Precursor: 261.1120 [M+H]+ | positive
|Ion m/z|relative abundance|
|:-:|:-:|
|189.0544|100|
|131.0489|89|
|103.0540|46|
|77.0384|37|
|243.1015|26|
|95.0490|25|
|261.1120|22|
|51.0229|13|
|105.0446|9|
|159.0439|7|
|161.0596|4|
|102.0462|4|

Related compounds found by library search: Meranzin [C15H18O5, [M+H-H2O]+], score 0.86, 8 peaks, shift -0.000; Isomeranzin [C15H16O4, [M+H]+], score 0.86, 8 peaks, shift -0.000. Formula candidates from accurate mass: C15H16O4 (-0.5 ppm), C6H18FN4O4P (-0.9 ppm), C16H17FS (+4.7 ppm), C12H17FO5 (-4.9 ppm); 11 CHNOPSFCl formulas within 5 ppm. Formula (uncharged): C15H16O4. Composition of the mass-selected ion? C15H17O4+. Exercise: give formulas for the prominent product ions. 243.1015 C15H15O3+, 189.0544 C11H9O3+, 131.0489 C9H7O+, 103.0540 C8H7+, 77.0384 C6H5+. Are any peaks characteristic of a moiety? 77.0384 = phenyl. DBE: 8. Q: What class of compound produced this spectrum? Coumarins and derivatives. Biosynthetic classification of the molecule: Shikimates and Phenylpropanoids / Coumarins / Simple coumarins. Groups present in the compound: methoxy; benzene ring; epoxide. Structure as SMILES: COc1ccc2ccc(=O)oc2c1CC1OC1(C)C. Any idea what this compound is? Meranzin. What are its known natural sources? Murraya gleniei, Murraya paniculata, Murraya exotica, Citrus wilsonii and 1 more. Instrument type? Orbitrap ID-X, MSn scans merged into one pseudo-MS2. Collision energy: stepped or merged NCE 15/20/40/60.
